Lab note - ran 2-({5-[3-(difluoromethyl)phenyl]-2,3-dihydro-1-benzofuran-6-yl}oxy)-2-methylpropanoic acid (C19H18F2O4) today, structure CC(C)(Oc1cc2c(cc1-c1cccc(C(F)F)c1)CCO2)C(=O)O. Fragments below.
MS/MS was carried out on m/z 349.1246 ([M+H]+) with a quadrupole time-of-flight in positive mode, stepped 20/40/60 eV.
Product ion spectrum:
|| m/z || интенсивность (%) || отнесение ||
|| 152.063 || 8 ||  ||
|| 165.071 || 15 ||  ||
|| 166.078 || 13 || C13H10+ ||
|| 167.085 || 7 || C13H11+ ||
|| 193.066 || 5 ||  ||
|| 194.074 || 9 ||  ||
|| 195.082 || 11 ||  ||
|| 197.076 || 5 || C14H10F+ ||
|| 213.074 || 8 ||  ||
|| 215.087 || 8 || C14H12FO+ ||
|| 223.076 || 21 ||  ||
|| 225.070 || 5 ||  ||
|| 241.067 || 12 ||  ||
|| 242.072 || 9 ||  ||
|| 243.082 || 28 || C15H12FO2+ ||
|| 261.073 || 9 || C15H11F2O2+ ||
|| 262.080 || 70 || C15H12F2O2+ ||
|| 263.088 || 100 || C15H13F2O2+ ||
|| 303.120 || 23 || C18H17F2O2+ ||
|| 311.108 || 8 || C19H16FO3+ ||
Ion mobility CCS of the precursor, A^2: 178.9
